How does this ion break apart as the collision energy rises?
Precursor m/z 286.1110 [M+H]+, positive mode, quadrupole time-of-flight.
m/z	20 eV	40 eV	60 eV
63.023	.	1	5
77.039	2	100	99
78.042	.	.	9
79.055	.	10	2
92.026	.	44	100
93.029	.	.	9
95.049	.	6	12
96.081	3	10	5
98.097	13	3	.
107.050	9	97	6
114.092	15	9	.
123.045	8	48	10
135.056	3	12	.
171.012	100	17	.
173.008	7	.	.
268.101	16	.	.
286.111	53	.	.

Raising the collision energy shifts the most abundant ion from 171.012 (C7H7O3S+) to 92.026 (C6H4O+).
{"fragments": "268.101 C13H18NO3S+, 171.012 C7H7O3S+, 114.092 C6H12NO+, 107.050 C7H7O+, 98.097 C6H12N+, 96.081 C6H10N+, 95.049 C6H7O+, 92.026 C6H4O+", "formula": "C13H19NO4S", "smiles": "COc1ccc(S(=O)(=O)N2CC(C)C(CO)C2)cc1"}
